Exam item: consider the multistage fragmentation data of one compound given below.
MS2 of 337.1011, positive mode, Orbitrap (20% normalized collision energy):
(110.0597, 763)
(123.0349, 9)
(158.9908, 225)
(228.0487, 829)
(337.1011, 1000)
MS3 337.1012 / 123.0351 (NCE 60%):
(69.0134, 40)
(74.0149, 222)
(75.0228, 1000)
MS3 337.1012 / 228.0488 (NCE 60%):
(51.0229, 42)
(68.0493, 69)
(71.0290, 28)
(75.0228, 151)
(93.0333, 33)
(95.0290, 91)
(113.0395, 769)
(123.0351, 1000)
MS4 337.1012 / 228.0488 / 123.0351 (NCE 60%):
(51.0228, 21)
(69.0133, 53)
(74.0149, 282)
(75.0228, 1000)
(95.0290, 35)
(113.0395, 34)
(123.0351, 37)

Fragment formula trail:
C16H18FN2O3S+, minus C6H7NO gives C10H11FNO2S+, minus C7H2F gives C3H9NO2S+
ADDUCT: [M+H]+
FORMULA: C16H17FN2O3S
SMILES: c1cc(S(=O)(=O)N2CCC(Oc3cccc(C)n3)C2)ccc1F
